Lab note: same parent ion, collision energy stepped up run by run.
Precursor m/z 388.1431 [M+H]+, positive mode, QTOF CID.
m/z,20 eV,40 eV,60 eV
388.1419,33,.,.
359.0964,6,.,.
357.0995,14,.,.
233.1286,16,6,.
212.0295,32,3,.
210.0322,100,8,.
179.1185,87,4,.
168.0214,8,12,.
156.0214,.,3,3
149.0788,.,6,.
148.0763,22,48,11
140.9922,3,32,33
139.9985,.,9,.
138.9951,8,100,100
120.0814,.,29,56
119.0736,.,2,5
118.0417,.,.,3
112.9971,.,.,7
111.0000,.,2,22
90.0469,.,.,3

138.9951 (C7H4ClO+) becomes the base peak at high energy, while 210.0322 (C10H9ClNO2+) holds that role at low energy.
1. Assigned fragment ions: 357.0995 C19H18ClN2O3+, 233.1286 C13H17N2O2+, 210.0322 C10H9ClNO2+, 179.1185 C10H15N2O+, 168.0214 C8H7ClNO+, 148.0763 C9H10NO+, 138.9951 C7H4ClO+, 120.0814 C8H10N+
2. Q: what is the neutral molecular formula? C20H22ClN3O3
3. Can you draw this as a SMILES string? N(CCC(=O)N(C)Cc1ccc(C(=O)NC)cc1)C(=O)c1ccccc1Cl
